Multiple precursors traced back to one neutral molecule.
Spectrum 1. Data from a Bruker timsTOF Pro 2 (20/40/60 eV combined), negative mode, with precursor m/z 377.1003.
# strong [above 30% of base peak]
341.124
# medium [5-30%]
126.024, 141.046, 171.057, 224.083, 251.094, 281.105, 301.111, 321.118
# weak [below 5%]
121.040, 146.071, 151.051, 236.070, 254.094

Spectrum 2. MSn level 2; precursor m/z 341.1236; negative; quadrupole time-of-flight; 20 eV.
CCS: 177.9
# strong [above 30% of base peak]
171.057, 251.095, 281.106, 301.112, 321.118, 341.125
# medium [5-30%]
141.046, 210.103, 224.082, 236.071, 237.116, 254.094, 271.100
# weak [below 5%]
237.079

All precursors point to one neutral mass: 342.1309 from 377.1003 as [M+Cl]-; 342.1309 from 341.1236 as [M-H]-.
1. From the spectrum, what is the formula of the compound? C15H17F3N4O2
2. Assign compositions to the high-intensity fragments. from the [M-H]- precursor, 321.118 C15H15F2N4O2-, 301.112 C15H14FN4O2-, 281.106 C15H13N4O2-, 254.094 C14H12N3O2-, 171.057 C7H8FN2O2-
3. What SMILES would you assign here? O=C(NCc1nc2ccccc2[nH]1)C1COCCN1CC(F)(F)F
